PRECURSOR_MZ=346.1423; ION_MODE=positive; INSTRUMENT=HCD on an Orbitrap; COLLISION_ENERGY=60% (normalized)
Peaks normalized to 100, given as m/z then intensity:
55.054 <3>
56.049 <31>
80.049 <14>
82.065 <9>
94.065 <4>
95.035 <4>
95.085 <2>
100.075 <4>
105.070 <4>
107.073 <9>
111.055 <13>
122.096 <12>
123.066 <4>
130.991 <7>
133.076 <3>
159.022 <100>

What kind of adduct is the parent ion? [M+H]+. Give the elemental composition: C14H23N3O5S. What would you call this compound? 2-{1-[(1-ethyl-1H-pyrazol-4-yl)sulfonyl]-4-hydroxypiperidin-4-yl}-2-methylpropanoic acid. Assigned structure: CCn1cc(S(=O)(=O)N2CCC(O)(C(C)(C)C(=O)O)CC2)cn1.
